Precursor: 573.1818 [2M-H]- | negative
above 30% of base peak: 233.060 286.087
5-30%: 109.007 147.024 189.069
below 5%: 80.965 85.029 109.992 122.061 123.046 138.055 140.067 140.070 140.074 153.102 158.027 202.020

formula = C11H17N3O4S
precursor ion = C22H33N6O8S2-
smiles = CC1C2CN(S(=O)(=O)N(C)CCC#N)C1(C(=O)O)C2
name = rac-(1R,4S,5S)-2-[(2-cyanoethyl)(methyl)sulfamoyl]-5-methyl-2-azabicyclo[2.1.1]hexane-1-carboxylic acid
instrument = Bruker timsTOF Pro 2
collision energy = 40 eV
ccs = 224.9
